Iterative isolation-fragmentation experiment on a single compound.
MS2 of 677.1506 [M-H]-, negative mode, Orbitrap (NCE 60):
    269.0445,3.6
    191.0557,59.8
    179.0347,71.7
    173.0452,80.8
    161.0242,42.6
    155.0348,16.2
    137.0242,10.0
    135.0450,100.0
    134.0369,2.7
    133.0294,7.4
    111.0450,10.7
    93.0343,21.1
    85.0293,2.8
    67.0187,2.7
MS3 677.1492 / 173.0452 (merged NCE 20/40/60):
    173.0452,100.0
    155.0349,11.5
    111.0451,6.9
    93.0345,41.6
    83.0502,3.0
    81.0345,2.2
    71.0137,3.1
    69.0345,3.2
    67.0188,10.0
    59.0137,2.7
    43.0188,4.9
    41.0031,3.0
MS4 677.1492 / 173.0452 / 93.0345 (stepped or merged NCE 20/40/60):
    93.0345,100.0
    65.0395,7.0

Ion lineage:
C34H29O15-, minus C27H20O10 gives C7H9O5-, minus CH4O4 gives C6H5O-
FORMULA	C34H30O15
CLASS	Alcohols and polyols
NP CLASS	Shikimates and Phenylpropanoids / Phenylpropanoids (C6-C3)
NAME	3,4,5-tricaffeoylquinic acid
SMILES	O=C(C=Cc1ccc(O)c(O)c1)OC1CC(O)(C(=O)O)CC(OC(=O)C=Cc2ccc(O)c(O)c2)C1OC(=O)C=Cc1ccc(O)c(O)c1
MAIN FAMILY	Asteraceae
